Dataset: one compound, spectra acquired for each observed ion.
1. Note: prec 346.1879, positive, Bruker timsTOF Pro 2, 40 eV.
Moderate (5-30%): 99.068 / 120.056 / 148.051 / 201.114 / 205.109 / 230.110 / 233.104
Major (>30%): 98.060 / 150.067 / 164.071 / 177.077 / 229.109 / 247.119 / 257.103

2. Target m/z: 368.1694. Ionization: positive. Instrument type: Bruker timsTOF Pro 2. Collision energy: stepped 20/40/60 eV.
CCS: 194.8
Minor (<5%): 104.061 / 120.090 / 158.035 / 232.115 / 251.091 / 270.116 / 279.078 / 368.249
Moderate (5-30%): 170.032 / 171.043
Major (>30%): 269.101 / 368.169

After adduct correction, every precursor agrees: 345.1806 from 346.1879 as [M+H]+, 345.1802 from 368.1694 as [M+Na]+.
1. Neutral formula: C17H23N5O3
2. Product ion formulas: from the [M+H]+ precursor, 257.103 C13H13N4O2+, 247.119 C12H15N4O2+, 229.109 C12H13N4O+, 177.077 C8H9N4O+, 164.071 C9H10NO2+
3. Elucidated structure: O=C(N1CCCC1)C1(O)CCCN(Cc2cc(=O)n3nccc3[nH]2)C1
